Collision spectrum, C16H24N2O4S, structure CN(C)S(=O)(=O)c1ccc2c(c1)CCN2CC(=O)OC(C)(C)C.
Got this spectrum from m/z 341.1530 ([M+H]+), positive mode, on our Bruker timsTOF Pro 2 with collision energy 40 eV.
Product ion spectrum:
131.0735 866 C9H9N+
147.0684 48 C9H9NO+
176.0712 999 C10H10NO2+
192.0662 957
232.1337 26 C14H18NO2+
239.0854 43 C11H15N2O2S+
CCS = 185.9
